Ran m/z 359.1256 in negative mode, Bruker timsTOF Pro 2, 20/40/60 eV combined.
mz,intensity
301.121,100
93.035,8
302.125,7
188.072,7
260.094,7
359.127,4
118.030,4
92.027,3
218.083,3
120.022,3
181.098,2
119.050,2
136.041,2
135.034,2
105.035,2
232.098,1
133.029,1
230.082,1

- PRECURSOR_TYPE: [M-H]-
- Empirical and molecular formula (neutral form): C18H20N2O6
- Identify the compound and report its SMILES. Cc1cc(C2(NC(=O)c3ccc(OCC(=O)O)cc3)CCOCC2)on1
- Compound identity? 2-(4-{[4-(3-methyl-1,2-oxazol-5-yl)oxan-4-yl]carbamoyl}phenoxy)acetic acid
